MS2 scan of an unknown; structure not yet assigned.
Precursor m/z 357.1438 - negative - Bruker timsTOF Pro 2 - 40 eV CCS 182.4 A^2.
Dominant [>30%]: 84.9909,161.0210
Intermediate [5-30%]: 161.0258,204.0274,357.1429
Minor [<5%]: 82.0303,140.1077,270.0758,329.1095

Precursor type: [M-H]-. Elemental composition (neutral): C17H21F3N2O3. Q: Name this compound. N-[(1R,2S)-2-(3-hydroxypyrrolidin-1-yl)cyclopentyl]-4-(trifluoromethoxy)benzamide. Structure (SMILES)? c1cc(OC(F)(F)F)ccc1C(=O)NC1CCCC1N1CCC(O)C1.
